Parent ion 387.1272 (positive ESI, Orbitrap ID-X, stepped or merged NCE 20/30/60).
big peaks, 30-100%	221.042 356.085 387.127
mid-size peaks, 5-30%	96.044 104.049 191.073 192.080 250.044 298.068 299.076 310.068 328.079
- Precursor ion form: [M+H]+
- Which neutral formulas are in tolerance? C21H20ClFN2O2 (+0.5 ppm), C22H18N4OS (-0.5 ppm), C17H21F2N2O4P (-2.0 ppm); 76 CHNOPSFCl formulas within 5 ppm
- Which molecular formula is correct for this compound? C22H18N4OS
- Chemical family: Organosulfur compounds > Thioethers > Aryl thioethers
- Structure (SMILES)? CNC(=O)c1ccccc1Sc1ccc2c(C=Cc3ccccn3)n[nH]c2c1
- What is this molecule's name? Axitinib
